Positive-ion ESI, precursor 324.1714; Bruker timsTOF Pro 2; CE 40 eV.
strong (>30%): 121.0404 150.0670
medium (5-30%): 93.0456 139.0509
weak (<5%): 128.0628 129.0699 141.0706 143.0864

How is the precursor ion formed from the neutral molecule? [M+H]+
Q: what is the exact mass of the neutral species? 323.1634
Predicted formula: C19H21N3O2
Degrees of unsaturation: 11
Tentative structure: n1nc(C(=O)N2CC3(CCOCC3)C2c2ccccc2)ccc1C
